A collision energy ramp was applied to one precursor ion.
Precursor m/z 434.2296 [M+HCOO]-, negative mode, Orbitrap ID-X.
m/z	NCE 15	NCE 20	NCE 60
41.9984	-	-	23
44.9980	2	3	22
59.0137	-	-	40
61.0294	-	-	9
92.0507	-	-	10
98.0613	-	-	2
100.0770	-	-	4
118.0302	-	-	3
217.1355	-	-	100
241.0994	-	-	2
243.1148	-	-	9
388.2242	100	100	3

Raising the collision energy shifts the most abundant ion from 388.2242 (C21H30N3O4-) to 217.1355 (C13H17N2O-).
1. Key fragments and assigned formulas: 388.2242 C21H30N3O4-; 217.1355 C13H17N2O-; 59.0137 C2H3O2-; 41.9984 CNO-
2. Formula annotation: C21H31N3O4
3. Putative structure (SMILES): O=C(Nc1ccc(C(=O)N2CCCCCC2)cc1)N1CCC(OCCO)CC1
